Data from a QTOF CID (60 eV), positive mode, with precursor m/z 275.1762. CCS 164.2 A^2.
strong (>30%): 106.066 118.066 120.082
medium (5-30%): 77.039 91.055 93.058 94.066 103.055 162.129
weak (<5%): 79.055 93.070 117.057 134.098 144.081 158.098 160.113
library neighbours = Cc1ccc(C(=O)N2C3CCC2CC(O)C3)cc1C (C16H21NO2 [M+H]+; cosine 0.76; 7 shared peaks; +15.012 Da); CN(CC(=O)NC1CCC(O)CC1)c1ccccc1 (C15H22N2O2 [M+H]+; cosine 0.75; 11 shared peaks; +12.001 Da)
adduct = [M+H]+
candidate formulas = C9H22N8S (+0.4 ppm), C16H22N2O2 (+2.9 ppm), C15H27ClO2 (-3.8 ppm); 9 CHNOPSFCl formulas within 10 ppm
formula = C16H22N2O2
fragments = 120.082 C8H10N+; 118.066 C8H8N+; 106.066 C7H8N+
diagnostic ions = 91.055 = benzyl/tropylium; 77.039 = phenyl
smiles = CCC(=O)NCC(=O)N1CCCC(C)c2ccccc21
name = N-[2-(5-methyl-2,3,4,5-tetrahydro-1H-1-benzazepin-1-yl)-2-oxoethyl]propanamide
